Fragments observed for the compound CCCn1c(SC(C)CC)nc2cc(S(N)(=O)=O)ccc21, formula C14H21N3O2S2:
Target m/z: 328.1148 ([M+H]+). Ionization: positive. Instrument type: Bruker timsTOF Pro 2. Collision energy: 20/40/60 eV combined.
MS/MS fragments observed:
272.0531(1000) C10H14N3O2S2+;
230.0067(636) C7H8N3O2S2+;
150.0254(329);
328.1160(151) C14H22N3O2S2+;
149.0176(83)
CCS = 179.6
